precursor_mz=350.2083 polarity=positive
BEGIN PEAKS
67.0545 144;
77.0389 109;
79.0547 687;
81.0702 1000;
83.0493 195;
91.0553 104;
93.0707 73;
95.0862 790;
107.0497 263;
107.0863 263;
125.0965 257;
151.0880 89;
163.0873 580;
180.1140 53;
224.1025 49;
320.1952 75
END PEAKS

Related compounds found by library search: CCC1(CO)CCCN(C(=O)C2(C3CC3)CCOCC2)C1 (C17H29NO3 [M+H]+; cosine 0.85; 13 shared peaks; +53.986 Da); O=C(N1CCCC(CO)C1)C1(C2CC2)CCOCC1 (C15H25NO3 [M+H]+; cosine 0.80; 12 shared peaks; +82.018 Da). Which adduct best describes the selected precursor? [M+H]+. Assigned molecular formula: C18H27N3O4. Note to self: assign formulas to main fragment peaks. 95.0862 C7H11+; 81.0702 C6H9+; 79.0547 C6H7+. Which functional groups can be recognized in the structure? amide; alcohol. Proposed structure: Cc1noc(C2CC(O)C(CNC(=O)C3(C4CC4)CCOCC3)C2)n1. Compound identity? 4-cyclopropyl-N-{[(1R,2R,4S)-2-hydroxy-4-(3-methyl-1,2,4-oxadiazol-5-yl)cyclopentyl]methyl}oxane-4-carboxamide. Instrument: Bruker timsTOF Pro 2. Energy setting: 40 eV. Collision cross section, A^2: 187.3.
